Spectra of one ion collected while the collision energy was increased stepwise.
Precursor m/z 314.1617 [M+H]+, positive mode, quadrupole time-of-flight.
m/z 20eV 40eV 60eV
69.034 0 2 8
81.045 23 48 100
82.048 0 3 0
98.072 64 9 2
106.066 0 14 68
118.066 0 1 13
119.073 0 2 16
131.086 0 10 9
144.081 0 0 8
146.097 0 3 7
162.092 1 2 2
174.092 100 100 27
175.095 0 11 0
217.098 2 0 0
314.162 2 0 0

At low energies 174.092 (C11H12NO+) dominates the spectrum; 81.045 (C4H5N2+) does so at high energies.
Which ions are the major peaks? 174.092 C11H12NO+, 119.073 C8H9N+, 118.066 C8H8N+, 106.066 C7H8N+, 98.072 C4H8N3+, 81.045 C4H5N2+
Predicted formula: C16H19N5O2
Substance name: 1-{[4-(2-oxopyrrolidin-1-yl)phenyl]methyl}-3-[(1H-pyrazol-3-yl)methyl]urea
Report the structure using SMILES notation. O=C(NCc1ccc(N2CCCC2=O)cc1)NCc1cc[nH]n1
